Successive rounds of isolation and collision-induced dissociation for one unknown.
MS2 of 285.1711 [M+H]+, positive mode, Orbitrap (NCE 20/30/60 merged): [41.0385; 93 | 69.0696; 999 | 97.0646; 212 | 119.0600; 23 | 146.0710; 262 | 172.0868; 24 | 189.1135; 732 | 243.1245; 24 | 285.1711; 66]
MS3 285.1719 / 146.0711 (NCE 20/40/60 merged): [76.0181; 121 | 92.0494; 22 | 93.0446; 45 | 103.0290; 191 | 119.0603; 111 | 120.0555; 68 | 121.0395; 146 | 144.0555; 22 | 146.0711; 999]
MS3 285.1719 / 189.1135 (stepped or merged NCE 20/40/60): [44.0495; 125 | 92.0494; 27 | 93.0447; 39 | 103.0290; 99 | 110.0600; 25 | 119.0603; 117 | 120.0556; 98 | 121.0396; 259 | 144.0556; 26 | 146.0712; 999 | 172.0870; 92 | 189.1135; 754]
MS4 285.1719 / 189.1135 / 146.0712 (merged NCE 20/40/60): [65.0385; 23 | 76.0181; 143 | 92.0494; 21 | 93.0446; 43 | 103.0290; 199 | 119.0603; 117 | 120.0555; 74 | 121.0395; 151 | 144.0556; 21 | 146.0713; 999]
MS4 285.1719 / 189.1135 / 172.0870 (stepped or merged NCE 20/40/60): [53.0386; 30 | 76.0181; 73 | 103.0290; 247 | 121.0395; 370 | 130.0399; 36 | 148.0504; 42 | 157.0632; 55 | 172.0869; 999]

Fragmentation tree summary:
C16H21N4O+, minus C8H13NO gives C8H8N3+
C16H21N4O+, minus C6H8O gives C10H13N4+, minus C2H5N gives C8H8N3+
C16H21N4O+, minus C6H8O gives C10H13N4+, minus H3N gives C10H10N3+
Question: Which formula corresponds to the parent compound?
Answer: C16H20N4O
Question: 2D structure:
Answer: c1(N2CCN(C(=O)C3CCCC3)CC2)cccc(C#N)n1
Question: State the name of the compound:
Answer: 6-(4-cyclopentanecarbonylpiperazin-1-yl)pyridine-2-carbonitrile
